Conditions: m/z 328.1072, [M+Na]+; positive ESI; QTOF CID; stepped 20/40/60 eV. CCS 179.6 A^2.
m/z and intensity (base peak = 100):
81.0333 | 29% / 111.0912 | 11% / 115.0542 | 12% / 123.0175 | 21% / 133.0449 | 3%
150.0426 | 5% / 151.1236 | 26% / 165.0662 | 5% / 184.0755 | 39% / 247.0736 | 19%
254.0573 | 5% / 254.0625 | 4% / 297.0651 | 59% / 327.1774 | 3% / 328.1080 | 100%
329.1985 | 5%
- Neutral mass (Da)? 305.1176
- Ion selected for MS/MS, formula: C15H16FN3NaO3+
- Note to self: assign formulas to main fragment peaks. 297.0651 C14H11FN2NaO3+, 184.0755 C12H10NO+, 123.0175 C3H4N2NaO2+, 111.0912 C6H11N2+, 81.0333 C5H5O+
- m/z 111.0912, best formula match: C6H11N2+
- Neutral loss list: CH5N (methylamine) to 297.0651
- Molecular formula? C15H16FN3O3
- rdbe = 9
- What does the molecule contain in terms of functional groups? amide, imide, aniline nitrogen, urea, benzene ring, furan, aryl fluoride
- Structure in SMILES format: CNC(=O)NC(=O)CN(Cc1ccco1)c1cccc(F)c1
